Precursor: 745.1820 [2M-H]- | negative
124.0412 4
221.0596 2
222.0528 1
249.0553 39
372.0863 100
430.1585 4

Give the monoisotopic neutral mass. 373.0950. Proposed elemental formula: C22H15NO5. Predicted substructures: lactam; phenol; benzene ring; furan. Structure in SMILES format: O=C1c2oc3ccccc3c(=O)c2C(c2ccc(O)cc2)N1Cc1ccco1. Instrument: Bruker timsTOF Pro 2. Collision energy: 20/40/60 eV combined. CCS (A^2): 269.3.
